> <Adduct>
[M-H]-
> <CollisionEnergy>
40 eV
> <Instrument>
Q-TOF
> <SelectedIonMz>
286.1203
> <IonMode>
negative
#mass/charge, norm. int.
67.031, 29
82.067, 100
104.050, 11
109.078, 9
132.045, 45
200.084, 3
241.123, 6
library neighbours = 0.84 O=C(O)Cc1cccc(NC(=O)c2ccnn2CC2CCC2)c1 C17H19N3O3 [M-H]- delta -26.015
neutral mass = 287.1270
candidate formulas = C15H17N3O3 (+2.0 ppm), C13H19F2N3S (+2.8 ppm), C11H21F3NO2P (+4.8 ppm), C10H17F4N3O2 (+6.6 ppm), C11H23ClFNO4 (-8.3 ppm); 28 CHNOPSFCl formulas within 10 ppm
formula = C15H17N3O3
groups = carboxylic acid; amide; benzene ring; pyrazole
smiles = c1(NC(=O)c2ccnn2CCC)ccc(CC(=O)O)cc1
